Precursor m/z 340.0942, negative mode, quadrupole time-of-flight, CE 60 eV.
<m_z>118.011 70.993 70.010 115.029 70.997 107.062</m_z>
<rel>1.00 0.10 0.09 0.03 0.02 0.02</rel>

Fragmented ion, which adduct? [M-H]-
Major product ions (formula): 118.011 C4H2F2NO-; 70.010 C3HFN-
What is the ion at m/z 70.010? C3HFN-
Proposed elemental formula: C15H17F2N3O2S
RDBE: 8
List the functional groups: amide; thiazole
Proposed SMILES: Cc1nc(C2CC2)sc1C(=O)NC(C)(C)c1cc(C(F)F)on1
